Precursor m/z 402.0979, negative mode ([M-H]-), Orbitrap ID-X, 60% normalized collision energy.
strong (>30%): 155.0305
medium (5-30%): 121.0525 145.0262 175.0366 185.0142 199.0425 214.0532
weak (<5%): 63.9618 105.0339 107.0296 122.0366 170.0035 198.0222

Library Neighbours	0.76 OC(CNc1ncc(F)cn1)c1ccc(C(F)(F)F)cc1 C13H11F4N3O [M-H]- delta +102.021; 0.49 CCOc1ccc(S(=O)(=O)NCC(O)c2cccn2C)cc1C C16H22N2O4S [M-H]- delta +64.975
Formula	C18H20F3NO4S
Smiles	CCOc1ccc(S(=O)(=O)NCC(O)c2ccc(C(F)(F)F)cc2)cc1C
